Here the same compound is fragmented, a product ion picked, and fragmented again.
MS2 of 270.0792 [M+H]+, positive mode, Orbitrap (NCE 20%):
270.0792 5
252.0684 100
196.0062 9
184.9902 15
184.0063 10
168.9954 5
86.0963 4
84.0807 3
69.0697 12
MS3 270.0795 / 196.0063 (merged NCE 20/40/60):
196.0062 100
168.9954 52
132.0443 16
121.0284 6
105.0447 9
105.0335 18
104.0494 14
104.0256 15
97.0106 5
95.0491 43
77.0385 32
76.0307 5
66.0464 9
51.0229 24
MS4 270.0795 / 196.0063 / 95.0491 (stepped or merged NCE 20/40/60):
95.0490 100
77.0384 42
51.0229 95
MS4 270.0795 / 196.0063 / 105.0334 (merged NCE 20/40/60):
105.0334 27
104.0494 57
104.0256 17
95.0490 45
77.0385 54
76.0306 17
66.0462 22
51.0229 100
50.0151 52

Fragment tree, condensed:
C12H16NO4S+, minus C4H10O gives C8H6NO3S+, minus CHNO2S gives C7H5O+
Question: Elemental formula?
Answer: C12H15NO4S
Question: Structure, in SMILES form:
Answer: O=C(O)c1ccccc1S(=O)(=O)N1CCCCC1
